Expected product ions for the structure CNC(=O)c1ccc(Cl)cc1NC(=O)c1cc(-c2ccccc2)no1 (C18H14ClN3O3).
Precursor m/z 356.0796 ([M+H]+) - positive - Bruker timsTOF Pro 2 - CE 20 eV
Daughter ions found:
dominant (30-100%): [325.0380]
intermediate (5-30%): [269.0480	297.0429]
minor (0-5%): [132.0450	144.0452]
Ion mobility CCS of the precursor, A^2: 269.0
